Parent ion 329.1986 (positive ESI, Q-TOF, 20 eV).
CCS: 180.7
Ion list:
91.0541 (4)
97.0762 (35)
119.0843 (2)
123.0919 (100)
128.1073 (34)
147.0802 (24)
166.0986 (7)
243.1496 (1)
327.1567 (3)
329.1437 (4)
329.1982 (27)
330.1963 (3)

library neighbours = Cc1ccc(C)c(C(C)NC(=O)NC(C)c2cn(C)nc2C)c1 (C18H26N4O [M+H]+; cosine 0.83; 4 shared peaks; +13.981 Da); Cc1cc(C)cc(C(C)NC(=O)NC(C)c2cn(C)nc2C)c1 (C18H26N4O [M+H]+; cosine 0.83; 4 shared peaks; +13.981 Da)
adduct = [M+H]+
formula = C18H24N4O2
precursor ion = C18H25N4O2+
groups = urea; benzene ring; pyrazole
smiles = c1ccc(CNC(=O)NC(C)c2cn(C)nc2C)c(OCC=C)c1
name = 3-[1-(1,3-dimethyl-1H-pyrazol-4-yl)ethyl]-1-{[2-(prop-2-en-1-yloxy)phenyl]methyl}urea
